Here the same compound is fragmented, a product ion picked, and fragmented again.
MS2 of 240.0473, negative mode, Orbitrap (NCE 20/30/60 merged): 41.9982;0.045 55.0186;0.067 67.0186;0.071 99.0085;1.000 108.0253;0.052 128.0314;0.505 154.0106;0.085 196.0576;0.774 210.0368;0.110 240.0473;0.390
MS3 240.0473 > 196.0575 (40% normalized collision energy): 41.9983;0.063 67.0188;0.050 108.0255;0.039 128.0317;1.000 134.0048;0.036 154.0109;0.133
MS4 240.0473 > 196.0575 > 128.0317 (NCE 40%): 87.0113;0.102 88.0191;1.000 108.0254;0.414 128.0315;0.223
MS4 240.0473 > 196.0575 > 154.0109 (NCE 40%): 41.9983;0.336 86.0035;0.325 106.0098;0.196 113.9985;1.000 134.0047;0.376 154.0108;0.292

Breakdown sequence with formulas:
C11H8F2NO3- -(CO2)-> C10H8F2NO- -(C4H4O)-> C6H4F2N-
C11H8F2NO3- -(CO2)-> C10H8F2NO- -(C3H6)-> C7H2F2NO-
Precursor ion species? [M-H]-. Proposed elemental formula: C11H9F2NO3. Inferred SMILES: O=C(O)C1CC(=O)N(c2cc(F)cc(F)c2)C1.
